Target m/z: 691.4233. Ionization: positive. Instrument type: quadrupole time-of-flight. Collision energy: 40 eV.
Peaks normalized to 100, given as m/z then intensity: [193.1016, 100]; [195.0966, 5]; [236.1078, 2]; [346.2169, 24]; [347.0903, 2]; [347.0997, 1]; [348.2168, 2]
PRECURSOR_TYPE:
[2M+H]+
Which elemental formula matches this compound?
C16H31N3O3S
Double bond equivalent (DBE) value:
3
Can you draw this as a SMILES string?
CS(=O)(=O)NCC1CCCCN1C(=O)NC1CCCCCCC1
